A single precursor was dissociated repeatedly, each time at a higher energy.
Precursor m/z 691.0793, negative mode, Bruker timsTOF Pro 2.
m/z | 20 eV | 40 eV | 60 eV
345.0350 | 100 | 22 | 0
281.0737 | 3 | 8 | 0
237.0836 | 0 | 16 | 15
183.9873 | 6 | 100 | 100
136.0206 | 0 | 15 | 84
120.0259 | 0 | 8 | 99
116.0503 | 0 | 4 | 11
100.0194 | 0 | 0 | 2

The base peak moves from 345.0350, C16H10FN2O4S-, at the lowest energy to 183.9873, C7H3FNO2S-, at the highest.
Precursor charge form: [2M-H]-
Empirical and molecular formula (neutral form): C16H11FN2O4S
Tentative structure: N#Cc1ccc(S(=O)(=O)N2c3ccccc3CC2C(=O)O)cc1F
